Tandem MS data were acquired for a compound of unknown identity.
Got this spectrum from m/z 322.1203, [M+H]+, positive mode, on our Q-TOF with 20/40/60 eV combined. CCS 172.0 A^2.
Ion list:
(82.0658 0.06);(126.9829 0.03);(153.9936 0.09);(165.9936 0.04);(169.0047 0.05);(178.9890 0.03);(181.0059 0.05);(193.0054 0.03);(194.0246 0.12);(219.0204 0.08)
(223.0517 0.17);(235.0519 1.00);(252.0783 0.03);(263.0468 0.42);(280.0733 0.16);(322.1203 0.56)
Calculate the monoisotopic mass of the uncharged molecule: 321.1123. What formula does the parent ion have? C13H19F3N3OS+. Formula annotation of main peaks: 280.0733 C10H13F3N3OS+; 263.0468 C10H10F3N2OS+; 235.0519 C9H10F3N2S+; 223.0517 C8H10F3N2S+; 219.0204 C8H6F3N2S+; 169.0047 C4H4F3N2S+; 153.9936 C4H3F3NS+; 82.0658 C5H8N+. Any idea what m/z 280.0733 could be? C10H13F3N3OS+. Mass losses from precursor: C3H6 (propene) to 280.0733. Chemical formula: C13H18F3N3OS. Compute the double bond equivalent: 5. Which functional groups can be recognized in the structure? lactam; aniline nitrogen; piperazine; thiazole; trifluoromethyl. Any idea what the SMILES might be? CC(C)N1C(=O)CN(c2ncc(C(F)(F)F)s2)CC1(C)C.
